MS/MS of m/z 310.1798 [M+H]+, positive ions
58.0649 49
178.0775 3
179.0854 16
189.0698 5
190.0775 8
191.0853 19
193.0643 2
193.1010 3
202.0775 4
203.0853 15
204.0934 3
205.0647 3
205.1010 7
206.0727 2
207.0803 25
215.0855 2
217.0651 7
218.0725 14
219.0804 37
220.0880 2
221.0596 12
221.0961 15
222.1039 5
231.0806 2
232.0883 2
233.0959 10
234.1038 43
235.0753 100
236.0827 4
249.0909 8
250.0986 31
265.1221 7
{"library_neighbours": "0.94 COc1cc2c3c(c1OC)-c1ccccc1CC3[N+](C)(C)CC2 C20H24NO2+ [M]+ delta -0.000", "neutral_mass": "309.1729", "candidate_formulas": "C12H27N3O4S (+1.0 ppm), C20H23NO2 (-1.1 ppm), C11H25FN5O2P (-1.5 ppm), C12H25ClFN5O (-2.1 ppm), C13H20FN7O (+3.8 ppm); 12 CHNOPSFCl formulas within 5 ppm", "formula": "C20H23NO2", "class": "Alkaloids and derivatives / 6,6a-secoaporphines", "np_class": "Alkaloids > Tyrosine alkaloids > Aporphine alkaloids", "groups": "methoxy; tertiary amine; benzene ring", "smiles": "COc1c(OC)cc(CCN(C)C)c2ccc3ccccc3c12", "name": "Atherosperminine", "reported_from": "Annona muricata, Fissistigma glaucescens, Atherosperma moschatum", "instrument": "Orbitrap ID-X", "collision_energy": "60% (normalized)"}
